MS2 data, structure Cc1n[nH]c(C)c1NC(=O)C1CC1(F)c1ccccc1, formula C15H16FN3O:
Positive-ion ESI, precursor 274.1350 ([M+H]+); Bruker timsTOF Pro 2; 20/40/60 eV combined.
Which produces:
dominant, 30-100%: 115.055; 254.129 [C15H16N3O+]; 274.136 [C15H17FN3O+]. intermediate, 5-30%: 95.061; 110.072; 117.071; 135.062 [C9H8F+]; 138.067 [C6H8N3O+]; 160.076 [C10H10NO+]; 226.134. minor, 0-5%: 158.061 [C10H8NO+]; 209.108.
CCS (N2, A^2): 169.2
